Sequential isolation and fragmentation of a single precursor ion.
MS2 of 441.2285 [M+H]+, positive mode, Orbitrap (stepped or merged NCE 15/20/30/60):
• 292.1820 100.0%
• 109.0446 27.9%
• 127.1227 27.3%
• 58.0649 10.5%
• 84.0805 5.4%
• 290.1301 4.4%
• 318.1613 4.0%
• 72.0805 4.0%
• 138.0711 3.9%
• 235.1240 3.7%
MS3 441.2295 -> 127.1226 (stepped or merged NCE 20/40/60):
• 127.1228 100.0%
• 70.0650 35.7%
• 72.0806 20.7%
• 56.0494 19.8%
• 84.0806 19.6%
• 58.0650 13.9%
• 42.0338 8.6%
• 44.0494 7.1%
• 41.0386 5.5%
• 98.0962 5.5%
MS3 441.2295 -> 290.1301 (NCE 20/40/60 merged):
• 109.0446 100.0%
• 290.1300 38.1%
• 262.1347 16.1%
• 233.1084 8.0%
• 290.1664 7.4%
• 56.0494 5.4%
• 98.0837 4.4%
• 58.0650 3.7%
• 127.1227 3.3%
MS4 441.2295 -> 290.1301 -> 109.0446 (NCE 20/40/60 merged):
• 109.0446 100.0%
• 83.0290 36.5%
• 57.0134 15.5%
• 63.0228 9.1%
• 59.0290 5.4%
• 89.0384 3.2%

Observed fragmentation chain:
C24H30FN4O3+ -(C17H15FN2O3)-> C7H15N2+
C24H30FN4O3+ -(C9H13NO)-> C15H17FN3O2+ -(C8H11N3O2)-> C7H6F+
{"formula": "C24H29FN4O3", "smiles": "COc1ccc(NC(=O)N2CCCN(C3CCN(Cc4ccc(F)cc4)C3=O)CC2)cc1", "name": "4-{1-[(4-FLUOROPHENYL)METHYL]-2-OXOPYRROLIDIN-3-YL}-N-(4-METHOXYPHENYL)-1,4-DIAZEPANE-1-CARBOXAMIDE"}
